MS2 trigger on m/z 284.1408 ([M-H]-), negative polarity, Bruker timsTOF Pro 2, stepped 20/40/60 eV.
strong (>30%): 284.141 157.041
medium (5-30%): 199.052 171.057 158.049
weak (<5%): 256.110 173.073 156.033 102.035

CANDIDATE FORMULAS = C8H21ClFN7O (+0.2 ppm), C16H19N3O2 (+1.2 ppm), C14H24NO3P (-4.6 ppm), C12H25ClFNO3 (-9.2 ppm); 22 CHNOPSFCl formulas within 10 ppm
FORMULA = C16H19N3O2
GROUPS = amide, nitrile, pyridine
NAME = 2-{4-cyano-3-oxo-2H,3H,5H,6H,7H-cyclopenta[c]pyridin-2-yl}-N-(cyclobutylmethyl)acetamide
SMILES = C(=O)(Cn1cc2c(c(C#N)c1=O)CCC2)NCC1CCC1
